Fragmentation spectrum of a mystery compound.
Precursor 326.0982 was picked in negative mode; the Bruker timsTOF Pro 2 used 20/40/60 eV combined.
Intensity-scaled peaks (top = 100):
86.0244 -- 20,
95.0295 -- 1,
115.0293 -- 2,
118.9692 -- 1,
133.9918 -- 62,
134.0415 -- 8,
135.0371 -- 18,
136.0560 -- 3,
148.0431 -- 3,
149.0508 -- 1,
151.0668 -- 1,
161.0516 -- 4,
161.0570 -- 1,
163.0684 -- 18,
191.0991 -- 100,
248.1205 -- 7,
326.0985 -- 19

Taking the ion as [M-H]-, the neutral mass is 326.0982 + 1.0073 = 327.1055 Da.
Accurate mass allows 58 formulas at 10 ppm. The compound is C14H18FN3O3S (+0.6 ppm, 7 rings plus double bonds).
Fragments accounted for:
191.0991 C11H12FN2-, loss of C3H5NO3S
163.0684 C9H8FN2-, loss of C5H9NO3S
161.0516 C9H6FN2-, loss of C5H11NO3S
134.0415 C8H5FN-, loss of C6H12N2O3S
133.9918 C3H4NO3S-, loss of C11H13FN2
Structure: CNS(=O)(=O)CC(=O)N1CCN(C2CC2)c2ccc(F)cc21 (C14H18FN3O3S).
